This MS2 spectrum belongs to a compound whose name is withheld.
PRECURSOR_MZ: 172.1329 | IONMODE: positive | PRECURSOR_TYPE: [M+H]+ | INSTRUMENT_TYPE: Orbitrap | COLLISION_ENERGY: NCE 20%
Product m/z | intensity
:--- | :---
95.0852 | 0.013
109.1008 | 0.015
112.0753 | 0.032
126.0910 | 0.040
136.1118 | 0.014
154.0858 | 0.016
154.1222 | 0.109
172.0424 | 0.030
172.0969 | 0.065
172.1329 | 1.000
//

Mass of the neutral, [M+H]+ basis: 172.1329 - 1.0073 = 171.1256 Da
Unambiguously C9H17NO2: the only formula within 5 ppm (-1.8 ppm, RDBE 2).
Peak-by-peak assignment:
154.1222 C9H16NO+, loss of water (H2O)
126.0910 C7H12NO+, loss of C2H6O
112.0753 C6H10NO+, loss of C3H8O
The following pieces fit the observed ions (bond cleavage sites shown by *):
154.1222 *C(=O)CCC1CCNCC1C
Annotation: CC1CNCCC1CCC(=O)O, C9H17NO2
